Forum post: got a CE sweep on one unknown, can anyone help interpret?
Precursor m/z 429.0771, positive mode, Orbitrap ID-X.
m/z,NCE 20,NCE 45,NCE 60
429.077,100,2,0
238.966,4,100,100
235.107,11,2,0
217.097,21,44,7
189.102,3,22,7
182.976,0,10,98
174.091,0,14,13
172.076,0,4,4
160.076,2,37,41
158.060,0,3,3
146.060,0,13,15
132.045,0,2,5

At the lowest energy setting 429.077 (C22H19Cl2N2O3+) is the base peak; at the highest, 238.966 (C11H5Cl2O2+) is.
Which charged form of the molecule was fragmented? [M+H]+
Which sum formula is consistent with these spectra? C22H18Cl2N2O3
Which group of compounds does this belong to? Alkaloids and derivatives > Lupin alkaloids > Cytisine and derivatives
Proposed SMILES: c1cc(Cl)c(-c2ccc(C(=O)N3CC4CC(C3)c3cccc(=O)n3C4)o2)c(Cl)c1
